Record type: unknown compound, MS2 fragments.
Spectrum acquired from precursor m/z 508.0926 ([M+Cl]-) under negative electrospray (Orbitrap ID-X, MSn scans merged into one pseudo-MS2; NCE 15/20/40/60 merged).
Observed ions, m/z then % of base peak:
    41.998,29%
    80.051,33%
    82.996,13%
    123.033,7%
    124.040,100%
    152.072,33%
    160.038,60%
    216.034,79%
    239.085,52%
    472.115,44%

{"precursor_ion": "C20H22ClF3N3O5S-", "neutral_losses": "ClH (hydrogen chloride) to 472.115", "diagnostic_ions": "41.998 = cyanate", "formula": "C20H22F3N3O5S", "groups": "ester, amide, sulfonamide, benzene ring, pyrrolidine, trifluoromethyl", "smiles": "c1(C(=O)OCC)cc(S(=O)(=O)N2CCCC2C(=O)Nc2cccc(C(F)(F)F)c2)cn1C", "name": "ETHYL 1-METHYL-4-[(2-{[3-(TRIFLUOROMETHYL)PHENYL]CARBAMOYL}PYRROLIDIN-1-YL)SULFONYL]-1H-PYRROLE-2-CARBOXYLATE"}
